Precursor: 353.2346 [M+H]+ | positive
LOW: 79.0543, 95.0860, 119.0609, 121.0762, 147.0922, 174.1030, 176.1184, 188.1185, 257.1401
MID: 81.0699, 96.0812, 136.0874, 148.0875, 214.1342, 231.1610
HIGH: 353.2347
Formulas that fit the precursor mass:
C18H37FOS2 (+1.0 ppm), C21H28N4O (+2.9 ppm), C19H38Cl2O (-7.5 ppm), C14H33N4O4P (+9.6 ppm); 26 CHNOPSFCl formulas within 10 ppm
Based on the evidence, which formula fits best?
C21H28N4O
Which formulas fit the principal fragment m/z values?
231.1610 C13H19N4+; 214.1342 C13H16N3+; 148.0875 C8H10N3+
What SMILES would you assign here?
O=C(CC1CCC2CC12)N1CC2CC(C1)N(c1ccnc(C3CC3)n1)C2
Compound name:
2-{bicyclo[3.1.0]hexan-2-yl}-1-[6-(2-cyclopropylpyrimidin-4-yl)-3,6-diazabicyclo[3.2.1]octan-3-yl]ethan-1-one
Instrument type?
Bruker timsTOF Pro 2
CE:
20/40/60 eV combined
CCS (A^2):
186.6
